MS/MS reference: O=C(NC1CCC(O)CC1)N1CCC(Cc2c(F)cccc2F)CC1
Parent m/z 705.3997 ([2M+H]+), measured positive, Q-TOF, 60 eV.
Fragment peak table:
212.125 / 100 C12H16F2N+
232.092 / 35
255.130 / 34 C13H17F2N2O+
CCS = 264.3
